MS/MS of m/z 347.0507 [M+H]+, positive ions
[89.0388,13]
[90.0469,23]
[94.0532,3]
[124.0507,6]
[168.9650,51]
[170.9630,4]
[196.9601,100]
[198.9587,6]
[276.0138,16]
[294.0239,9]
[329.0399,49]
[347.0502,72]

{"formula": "C15H15BrN4O", "neutral_losses": "H2O (water) to 329.0399", "smiles": "Cc1cccc(C(=O)Nc2cc(C)n(CCC#N)n2)c1Br", "instrument": "Bruker timsTOF Pro 2", "collision_energy": "stepped 20/40/60 eV", "ccs": "174.1"}
